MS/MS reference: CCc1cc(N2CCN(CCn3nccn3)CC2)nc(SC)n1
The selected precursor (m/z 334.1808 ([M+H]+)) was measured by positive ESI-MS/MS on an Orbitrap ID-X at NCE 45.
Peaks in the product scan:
```
• 196.090 ... 100 C9H14N3S+
• 222.106 ... 43 C11H16N3S+
• 334.181 ... 19 C15H24N7S+
• 150.102 ... 6 C8H12N3+
• 139.098 ... 6 C6H11N4+
• 70.065 ... 6 C4H8N+
• 176.118 ... 3 C10H14N3+
```
